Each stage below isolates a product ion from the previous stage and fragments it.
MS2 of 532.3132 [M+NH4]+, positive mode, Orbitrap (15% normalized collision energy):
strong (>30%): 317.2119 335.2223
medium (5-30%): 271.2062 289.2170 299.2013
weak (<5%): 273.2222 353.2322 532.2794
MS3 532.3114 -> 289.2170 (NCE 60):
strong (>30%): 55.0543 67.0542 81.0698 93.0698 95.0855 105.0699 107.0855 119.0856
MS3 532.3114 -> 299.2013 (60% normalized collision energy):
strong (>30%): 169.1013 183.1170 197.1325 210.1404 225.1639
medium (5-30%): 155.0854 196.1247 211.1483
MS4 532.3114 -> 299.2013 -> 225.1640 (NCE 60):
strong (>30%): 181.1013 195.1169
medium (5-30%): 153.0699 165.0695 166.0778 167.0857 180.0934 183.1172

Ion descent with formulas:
C26H46NO10+ -(C7H17NO8)-> C19H29O2+
C26H46NO10+ -(C6H19NO8)-> C20H27O2+ -(C3H6O2)-> C17H21+
{"formula": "C26H42O10", "class": "Fatty Acyls / Fatty acyl glycosides", "smiles": "CC1(CCOC2OC(CO)C(O)C(O)C2O)CCC23OC2(C1)C(O)CC1C(C)(C(=O)O)CCCC13C"}
